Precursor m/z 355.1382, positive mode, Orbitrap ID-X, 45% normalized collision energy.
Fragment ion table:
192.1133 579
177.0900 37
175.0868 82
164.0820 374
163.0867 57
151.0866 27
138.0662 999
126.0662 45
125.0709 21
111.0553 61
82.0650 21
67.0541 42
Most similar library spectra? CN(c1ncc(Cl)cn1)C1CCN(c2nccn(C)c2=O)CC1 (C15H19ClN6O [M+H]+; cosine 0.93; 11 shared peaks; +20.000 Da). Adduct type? [M+H]+. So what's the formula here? C16H17F3N4O2. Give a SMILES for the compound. Cn1ccnc(N2CCC(COc3cccc(C(F)(F)F)n3)C2)c1=O. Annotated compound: 1-methyl-3-[3-({[6-(trifluoromethyl)pyridin-2-yl]oxy}methyl)pyrrolidin-1-yl]-1,2-dihydropyrazin-2-one.
